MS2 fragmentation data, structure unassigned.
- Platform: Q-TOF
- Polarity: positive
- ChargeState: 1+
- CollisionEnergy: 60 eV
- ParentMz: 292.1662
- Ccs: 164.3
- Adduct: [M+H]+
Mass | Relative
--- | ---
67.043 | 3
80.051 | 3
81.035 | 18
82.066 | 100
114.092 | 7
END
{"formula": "C15H21N3O3", "smiles": "COC1CC(C(=O)N(CCC#N)Cc2ccco2)N(C)C1"}
